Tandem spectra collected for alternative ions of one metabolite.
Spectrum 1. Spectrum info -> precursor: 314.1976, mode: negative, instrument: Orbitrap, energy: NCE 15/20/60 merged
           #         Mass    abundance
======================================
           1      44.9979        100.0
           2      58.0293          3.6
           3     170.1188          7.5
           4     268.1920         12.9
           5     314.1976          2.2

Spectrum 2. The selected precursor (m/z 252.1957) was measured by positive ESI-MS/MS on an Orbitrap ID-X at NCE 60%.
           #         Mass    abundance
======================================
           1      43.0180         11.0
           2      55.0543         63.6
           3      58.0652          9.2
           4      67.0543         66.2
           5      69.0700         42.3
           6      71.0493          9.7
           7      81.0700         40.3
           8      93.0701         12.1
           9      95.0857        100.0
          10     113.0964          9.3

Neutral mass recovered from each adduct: 269.1994 from 314.1976 as [M+HCOO]-; 269.1990 from 252.1957 as [M+H-H2O]+.
{"formula": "C15H27NO3", "fragments": "from the [M+H-H2O]+ precursor, 95.0857 C7H11+; 81.0700 C6H9+; 69.0700 C5H9+; 67.0543 C5H7+; 55.0543 C4H7+", "smiles": "CC(NC(=O)CC1(O)CCCCC1)C1CCOCC1"}
